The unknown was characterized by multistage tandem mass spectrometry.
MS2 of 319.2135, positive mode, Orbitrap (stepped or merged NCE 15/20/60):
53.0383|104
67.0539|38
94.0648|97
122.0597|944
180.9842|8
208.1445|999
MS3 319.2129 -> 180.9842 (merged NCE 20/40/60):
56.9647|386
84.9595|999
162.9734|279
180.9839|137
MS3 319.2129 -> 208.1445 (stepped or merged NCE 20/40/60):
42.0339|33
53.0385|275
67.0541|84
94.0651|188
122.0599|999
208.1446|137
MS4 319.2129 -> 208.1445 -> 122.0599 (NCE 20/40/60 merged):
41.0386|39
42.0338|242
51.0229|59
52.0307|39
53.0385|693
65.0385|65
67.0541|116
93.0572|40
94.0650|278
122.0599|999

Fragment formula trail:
C17H27N4O2+ -(C6H9NO)-> C11H18N3O+ -(C4H10N2)-> C7H8NO+
Question: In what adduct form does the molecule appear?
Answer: [M+H]+
Question: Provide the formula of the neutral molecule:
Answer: C17H26N4O2
Question: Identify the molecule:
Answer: N-CYCLOPENTYL-4-[(6-METHOXYPYRIDIN-3-YL)METHYL]PIPERAZINE-1-CARBOXAMIDE
Question: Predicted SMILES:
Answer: COc1ccc(CN2CCN(C(=O)NC3CCCC3)CC2)cn1
